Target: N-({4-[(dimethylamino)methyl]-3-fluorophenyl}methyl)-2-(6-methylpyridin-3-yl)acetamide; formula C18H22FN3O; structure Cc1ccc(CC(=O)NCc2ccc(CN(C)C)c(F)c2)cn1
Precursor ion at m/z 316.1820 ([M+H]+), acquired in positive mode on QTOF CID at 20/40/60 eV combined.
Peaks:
>30%: [106.065 [C7H8N+]; 134.060 [C8H8NO+]; 138.072 [C8H9FN+]; 271.125 [C16H16FN2O+]; 316.183 [C18H23FN3O+]]
5-30%: [77.039 [C6H5+]; 79.054; 91.055 [C7H7+]; 109.045 [C7H6F+]; 111.061 [C7H8F+]; 118.065 [C8H8N+]; 123.061 [C8H8F+]]
